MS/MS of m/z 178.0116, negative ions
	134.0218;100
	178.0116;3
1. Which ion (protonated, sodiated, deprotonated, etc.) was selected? [M-H]-
2. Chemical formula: C6H4F3NO2
3. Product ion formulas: 134.0218 C5H3F3N-
4. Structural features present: carboxylic acid, trifluoromethyl
5. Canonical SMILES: C(F)(F)(F)c1cc(C(=O)O)c[nH]1
6. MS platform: Orbitrap ID-X
7. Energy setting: NCE 30%
